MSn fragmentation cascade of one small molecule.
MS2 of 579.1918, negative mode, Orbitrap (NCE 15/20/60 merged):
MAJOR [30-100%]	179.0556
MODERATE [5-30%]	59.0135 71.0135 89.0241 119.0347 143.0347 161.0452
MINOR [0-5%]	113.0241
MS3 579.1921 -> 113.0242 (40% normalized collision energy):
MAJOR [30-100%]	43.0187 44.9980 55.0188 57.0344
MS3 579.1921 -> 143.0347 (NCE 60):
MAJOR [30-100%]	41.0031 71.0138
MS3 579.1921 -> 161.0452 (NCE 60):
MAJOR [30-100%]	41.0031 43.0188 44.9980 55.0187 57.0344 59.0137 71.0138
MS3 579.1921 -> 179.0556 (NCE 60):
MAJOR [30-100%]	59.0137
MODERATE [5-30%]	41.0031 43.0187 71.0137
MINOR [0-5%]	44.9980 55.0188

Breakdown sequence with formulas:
C24H35O16- -(C19H30O13)-> C5H5O3-
C24H35O16- -(C18H28O12)-> C6H7O4-
C24H35O16- -(C18H26O11)-> C6H9O5-
C24H35O16- -(C18H24O10)-> C6H11O6-
adduct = [M+HCOO]-
formula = C23H34O14
smiles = COc1cc(C=CCOC2OC(CO)C(O)C(O)C2O)cc(OC)c1OC1OC(CO)C(O)C(O)C1O
name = Isosyringinoside
